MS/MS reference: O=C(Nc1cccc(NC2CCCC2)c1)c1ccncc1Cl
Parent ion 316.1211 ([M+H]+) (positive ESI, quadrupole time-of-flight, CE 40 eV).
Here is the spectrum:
92.050	23
110.061	73
111.996	16
113.003	10
114.011	54
135.056	9
139.006	10
139.990	84
184.088	29
194.072	21
212.082	100
220.064	18
230.049	33
248.059	45
